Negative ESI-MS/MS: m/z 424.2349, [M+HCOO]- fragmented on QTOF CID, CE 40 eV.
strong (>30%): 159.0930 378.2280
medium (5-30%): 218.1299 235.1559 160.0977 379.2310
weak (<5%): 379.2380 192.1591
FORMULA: C22H29N5O
SMILES: c1(C2CCCCCN2C(=O)NCCc2c[nH]c3ccccc23)c(C)n[nH]c1C
NAME: 2-(3,5-dimethyl-1H-pyrazol-4-yl)-N-[2-(1H-indol-3-yl)ethyl]azepane-1-carboxamide
